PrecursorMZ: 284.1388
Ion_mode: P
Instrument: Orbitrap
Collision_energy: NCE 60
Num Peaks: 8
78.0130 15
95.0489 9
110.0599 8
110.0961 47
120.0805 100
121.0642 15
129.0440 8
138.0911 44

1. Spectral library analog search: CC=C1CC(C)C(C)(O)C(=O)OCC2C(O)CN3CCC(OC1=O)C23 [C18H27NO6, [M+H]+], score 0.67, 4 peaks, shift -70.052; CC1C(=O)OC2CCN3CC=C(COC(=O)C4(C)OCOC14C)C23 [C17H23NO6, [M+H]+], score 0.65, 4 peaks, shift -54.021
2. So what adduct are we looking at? [M+H-H2O]+
3. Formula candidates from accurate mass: C11H20ClN7O (+1.0 ppm), C10H20N7O2P (+1.6 ppm), C16H19N3O3 (-1.8 ppm), C8H21ClFN7O2 (-2.8 ppm); 15 CHNOPSFCl formulas within 5 ppm
4. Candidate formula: C16H19N3O3
5. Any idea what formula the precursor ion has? C16H18N3O2+
6. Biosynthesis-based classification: Alkaloids / Anthranilic acid alkaloids
7. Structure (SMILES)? O=C(CC1NCCCC1O)Cn1cnc2ccccc2c1=O
8. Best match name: Febrifugine
9. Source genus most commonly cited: Hydrangea
